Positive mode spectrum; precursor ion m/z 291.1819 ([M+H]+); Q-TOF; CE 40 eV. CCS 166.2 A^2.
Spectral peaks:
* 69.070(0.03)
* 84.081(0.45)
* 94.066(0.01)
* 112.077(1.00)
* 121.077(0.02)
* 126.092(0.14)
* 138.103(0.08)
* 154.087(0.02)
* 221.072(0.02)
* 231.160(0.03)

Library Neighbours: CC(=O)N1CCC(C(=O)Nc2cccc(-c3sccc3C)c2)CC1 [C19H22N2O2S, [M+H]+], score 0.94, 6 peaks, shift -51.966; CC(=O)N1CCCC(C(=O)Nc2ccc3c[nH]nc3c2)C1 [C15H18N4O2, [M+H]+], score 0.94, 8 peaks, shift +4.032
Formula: C15H22N4O2
Rdbe: 7
Smiles: CC(=O)N1CCCC(C(=O)Nc2nccnc2C(C)C)C1
Name: 1-acetyl-N-[3-(propan-2-yl)pyrazin-2-yl]piperidine-3-carboxamide
